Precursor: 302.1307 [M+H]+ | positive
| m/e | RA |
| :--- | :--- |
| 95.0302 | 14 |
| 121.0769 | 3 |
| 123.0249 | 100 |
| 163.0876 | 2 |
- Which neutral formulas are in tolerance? C10H22Cl2FN5 (-0.7 ppm), C16H16FN3O2 (+2.6 ppm), C9H24N3O4PS (+3.0 ppm), C8H21ClFN7S (-5.8 ppm); 32 CHNOPSFCl formulas within 10 ppm
- Determine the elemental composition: C16H16FN3O2
- Ion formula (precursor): C16H17FN3O2+
- What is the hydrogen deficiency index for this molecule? 10
- Structural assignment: Cc1nnc(C23CCC2CCN3C(=O)c2ccccc2F)o1
- Can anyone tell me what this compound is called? rac-(1R,5R)-2-(2-fluorobenzoyl)-1-(5-methyl-1,3,4-oxadiazol-2-yl)-2-azabicyclo[3.2.0]heptane
- Which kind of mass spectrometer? Bruker timsTOF Pro 2
- Which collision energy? 40 eV
- Collision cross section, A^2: 165.5
